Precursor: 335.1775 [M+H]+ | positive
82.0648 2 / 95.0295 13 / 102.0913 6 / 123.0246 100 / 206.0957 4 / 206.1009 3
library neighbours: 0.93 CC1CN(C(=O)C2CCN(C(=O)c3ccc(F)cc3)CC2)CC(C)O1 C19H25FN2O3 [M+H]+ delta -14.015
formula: C18H23FN2O3
fragments: 123.0246 C7H4FO+; 102.0913 C5H12NO+; 95.0295 C6H4F+
name: 4-[1-(4-fluorobenzoyl)piperidine-4-carbonyl]-2-methylmorpholine
smiles: CC1CN(C(=O)C2CCN(C(=O)c3ccc(F)cc3)CC2)CCO1
instrument: Bruker timsTOF Pro 2
collision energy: 40 eV
ccs: 180.7
